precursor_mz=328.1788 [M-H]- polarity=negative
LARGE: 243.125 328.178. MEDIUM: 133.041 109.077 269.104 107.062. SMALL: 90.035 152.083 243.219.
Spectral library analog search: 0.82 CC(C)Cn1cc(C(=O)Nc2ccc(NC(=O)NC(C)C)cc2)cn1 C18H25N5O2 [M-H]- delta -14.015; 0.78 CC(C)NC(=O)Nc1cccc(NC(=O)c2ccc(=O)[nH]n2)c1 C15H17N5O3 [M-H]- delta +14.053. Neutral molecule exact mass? 329.1852. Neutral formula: C17H23N5O2. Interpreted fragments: 243.125 C13H15N4O-; 133.041 C7H5N2O-; 109.077 C6H9N2-. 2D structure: Cc1nn(C)c(C)c1C(=O)Nc1cccc(NC(=O)NC(C)C)c1. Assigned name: 1,3,5-trimethyl-N-(3-{[(propan-2-yl)carbamoyl]amino}phenyl)-1H-pyrazole-4-carboxamide. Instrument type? Bruker timsTOF Pro 2. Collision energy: stepped 20/40/60 eV. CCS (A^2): 184.3.
